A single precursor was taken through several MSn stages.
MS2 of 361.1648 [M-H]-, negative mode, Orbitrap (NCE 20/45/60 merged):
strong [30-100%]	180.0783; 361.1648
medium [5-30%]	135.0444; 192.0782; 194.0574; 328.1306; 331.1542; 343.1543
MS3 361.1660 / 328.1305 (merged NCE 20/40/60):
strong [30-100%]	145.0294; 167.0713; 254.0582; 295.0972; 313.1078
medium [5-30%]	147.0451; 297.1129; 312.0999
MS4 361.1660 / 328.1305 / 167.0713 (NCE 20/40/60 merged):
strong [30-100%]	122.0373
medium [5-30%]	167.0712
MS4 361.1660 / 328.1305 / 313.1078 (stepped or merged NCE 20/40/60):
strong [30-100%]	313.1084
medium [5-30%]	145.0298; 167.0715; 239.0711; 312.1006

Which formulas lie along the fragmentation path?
C20H25O6-, minus CH5O gives C19H20O5-, minus C10H9O2 gives C9H11O3-
C20H25O6-, minus CH5O gives C19H20O5-, minus CH3 gives C18H17O5-
What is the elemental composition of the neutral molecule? C20H26O6. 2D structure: COc1cc(CC(CO)c2cc(CCCO)cc(OC)c2O)ccc1O. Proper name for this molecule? Tetrahydrodehydrodiconiferyl alcohol.
